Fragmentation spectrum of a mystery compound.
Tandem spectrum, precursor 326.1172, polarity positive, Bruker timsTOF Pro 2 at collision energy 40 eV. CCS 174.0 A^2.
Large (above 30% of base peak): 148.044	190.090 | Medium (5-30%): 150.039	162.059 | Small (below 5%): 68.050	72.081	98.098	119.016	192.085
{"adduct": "[M+H]+", "neutral_mass": "325.1096", "formula": "C14H19N3O4S", "smiles": "CCCN(Cc1nc(-c2ccoc2)no1)C1CCS(=O)(=O)C1", "name": "3-({[3-(furan-3-yl)-1,2,4-oxadiazol-5-yl]methyl}(propyl)amino)-1lambda6-thiolane-1,1-dione"}
